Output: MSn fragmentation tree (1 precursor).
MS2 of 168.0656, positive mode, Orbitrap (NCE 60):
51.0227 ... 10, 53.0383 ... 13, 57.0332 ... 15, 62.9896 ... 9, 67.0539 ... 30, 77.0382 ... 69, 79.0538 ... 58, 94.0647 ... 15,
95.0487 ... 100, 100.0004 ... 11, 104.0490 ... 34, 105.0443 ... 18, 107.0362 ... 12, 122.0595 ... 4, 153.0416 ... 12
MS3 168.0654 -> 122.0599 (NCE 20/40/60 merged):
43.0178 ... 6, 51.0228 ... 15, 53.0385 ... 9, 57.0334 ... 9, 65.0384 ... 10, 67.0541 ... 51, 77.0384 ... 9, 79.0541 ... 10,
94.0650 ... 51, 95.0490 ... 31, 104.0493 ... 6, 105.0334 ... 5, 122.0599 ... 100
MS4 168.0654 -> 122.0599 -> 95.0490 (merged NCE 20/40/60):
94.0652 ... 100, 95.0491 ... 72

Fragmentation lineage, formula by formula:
C8H10NO3+ -(CH2O2)-> C7H8NO+ -(CHN)-> C6H7O+
Note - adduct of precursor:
[M+H]+
Formula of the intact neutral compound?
C8H9NO3
SMILES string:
CCc1cc(C(=O)O)cc(=O)[nH]1
